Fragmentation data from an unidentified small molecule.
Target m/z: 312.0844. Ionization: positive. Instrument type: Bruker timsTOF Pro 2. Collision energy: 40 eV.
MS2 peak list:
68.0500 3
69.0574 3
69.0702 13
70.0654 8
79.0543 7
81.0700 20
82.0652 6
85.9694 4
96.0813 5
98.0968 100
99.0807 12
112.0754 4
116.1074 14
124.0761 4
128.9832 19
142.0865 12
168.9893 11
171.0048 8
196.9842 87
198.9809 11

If [M+H]+ is correct, the neutral compound is 312.0844 - 1.0073 = 311.0771 Da.
Accurate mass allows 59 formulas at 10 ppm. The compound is C13H17N3O2S2 (+2.9 ppm, 7 rings plus double bonds).
Which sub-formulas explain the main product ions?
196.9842 C7H5N2OS2+, loss of C6H13NO
116.1074 C6H14NO+, loss of C7H4N2OS2
98.0968 C6H12N+, loss of C7H6N2O2S2
81.0700 C6H9+, loss of C7H9N3O2S2
69.0702 C5H9+, loss of C8H9N3O2S2
Interpreted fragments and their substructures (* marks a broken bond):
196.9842 *C(=O)Nc1nc2sc(C)cc2s1
116.1074 *N1CCC(C(C)O)C1
98.0968 *C(C)C1CCN(*)C1
The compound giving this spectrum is 3-(1-hydroxyethyl)-N-{5-methylthieno[2,3-d][1,3]thiazol-2-yl}pyrrolidine-1-carboxamide, C13H17N3O2S2, SMILES Cc1cc2sc(NC(=O)N3CCC(C(C)O)C3)nc2s1.
